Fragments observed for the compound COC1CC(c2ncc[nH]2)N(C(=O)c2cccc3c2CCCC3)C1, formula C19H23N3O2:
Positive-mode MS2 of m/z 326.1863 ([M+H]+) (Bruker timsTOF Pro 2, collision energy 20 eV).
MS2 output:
159.082 100 C11H11O+
227.120 9
258.148 8 C16H20NO2+
326.186 57 C19H24N3O2+
CCS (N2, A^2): 178.2
